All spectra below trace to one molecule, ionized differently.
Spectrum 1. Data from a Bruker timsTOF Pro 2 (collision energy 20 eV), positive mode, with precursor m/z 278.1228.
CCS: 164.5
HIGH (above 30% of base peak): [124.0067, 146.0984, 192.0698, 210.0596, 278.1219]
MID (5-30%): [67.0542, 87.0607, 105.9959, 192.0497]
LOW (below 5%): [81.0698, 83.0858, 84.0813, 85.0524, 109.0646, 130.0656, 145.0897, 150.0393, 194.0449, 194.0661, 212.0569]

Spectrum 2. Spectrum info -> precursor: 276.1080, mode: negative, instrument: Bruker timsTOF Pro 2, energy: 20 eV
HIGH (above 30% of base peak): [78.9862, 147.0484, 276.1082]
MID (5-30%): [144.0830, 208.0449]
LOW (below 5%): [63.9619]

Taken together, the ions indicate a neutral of 277.1155 from 278.1228 as [M+H]+, 277.1153 from 276.1080 as [M-H]-.
MolecularFormula:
C12H20FNO3S
Dominant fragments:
from the [M+H]+ precursor, 210.0596 C7H13FNO3S+; 192.0698 C7H14NO3S+; 192.0497 C7H11FNO2S+; 146.0984 C7H13FNO+; 124.0067 C2H6NO3S+
Molecular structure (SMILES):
C1C(CF)CC1NC(=O)CS(=O)(=O)C1CCCC1
